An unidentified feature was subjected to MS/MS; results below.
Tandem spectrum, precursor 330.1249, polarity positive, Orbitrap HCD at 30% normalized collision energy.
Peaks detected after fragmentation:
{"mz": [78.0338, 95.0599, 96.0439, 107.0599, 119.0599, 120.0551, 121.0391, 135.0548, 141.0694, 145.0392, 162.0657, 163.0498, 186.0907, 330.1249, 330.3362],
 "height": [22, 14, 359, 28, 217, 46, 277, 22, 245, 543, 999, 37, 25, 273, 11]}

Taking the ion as [M+H]+, the neutral mass is 330.1249 - 1.0073 = 329.1176 Da.
Tolerance 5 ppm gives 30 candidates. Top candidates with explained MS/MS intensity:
C17H16FN3O3 +0.2 ppm, 100%
C14H17F2N3O4 -3.3 ppm, 100%
C20H15N3O2 +3.6 ppm, 100%
C10H13F2N9O2 +4.9 ppm, 100%
Result: C20H15N3O2 (+3.6 ppm, RDBE 15). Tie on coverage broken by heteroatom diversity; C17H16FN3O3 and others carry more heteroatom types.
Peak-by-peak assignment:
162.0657 C8H8N3O+, loss of C12H8O
145.0392 C8H5N2O+, loss of C12H11NO
141.0694 C11H9+, loss of C9H7N3O2
119.0599 C7H7N2+, loss of C13H9NO2
Likely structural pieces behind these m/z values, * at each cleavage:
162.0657 *Nc1cc(-c2ccccn2)no1
145.0392 *c1cc(-c2ccccn2)no1
141.0694 *Cc1cccc2ccccc12
Identity: 2-(NAPHTHALEN-1-YL)-N-[3-(PYRIDIN-2-YL)-1,2-OXAZOL-5-YL]ACETAMIDE, C20H15N3O2, structure O=C(Cc1cccc2ccccc12)Nc1cc(-c2ccccn2)no1.
